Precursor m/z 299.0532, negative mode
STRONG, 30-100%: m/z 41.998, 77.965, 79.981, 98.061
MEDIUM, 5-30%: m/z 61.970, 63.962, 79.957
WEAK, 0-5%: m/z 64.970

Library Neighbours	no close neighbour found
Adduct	[M-H]-
Neutral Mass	300.0602
Candidate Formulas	C12H16N2O3S2 (+0.8 ppm), C11H16Cl2F2N2O (-1.0 ppm), C9H17O9P (-1.8 ppm), C14H15Cl2FN2 (+2.8 ppm), C7H17ClN6OS2 (+3.7 ppm); 29 CHNOPSFCl formulas within 5 ppm
Formula	C12H16N2O3S2
Fragments	98.061 C5H8NO-, 79.981 H2NO2S-, 79.957 O3S-, 77.965 NO2S-, 41.998 CNO-
Diagnostic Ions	41.998 = cyanate
Smiles	O=C(CC1CC1)NS(=O)(=O)N1CCc2sccc2C1
Instrument	Orbitrap ID-X
Collision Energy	NCE 60%
